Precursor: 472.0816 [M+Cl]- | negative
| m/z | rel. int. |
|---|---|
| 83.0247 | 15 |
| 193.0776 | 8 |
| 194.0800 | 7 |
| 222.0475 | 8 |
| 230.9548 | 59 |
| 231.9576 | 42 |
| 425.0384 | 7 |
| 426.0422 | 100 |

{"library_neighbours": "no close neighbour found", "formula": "C22H17F2N5OS", "rdbe": "16", "class": "Phenylpropanes", "smiles": "CC(c1nc(-c2ccc(C#N)cc2)cs1)C(O)(Cn1cncn1)c1ccc(F)cc1F", "name": "Ravuconazole", "instrument": "Orbitrap ID-X, MSn scans merged into one pseudo-MS2", "collision_energy": "stepped or merged NCE 15/20/40/60"}
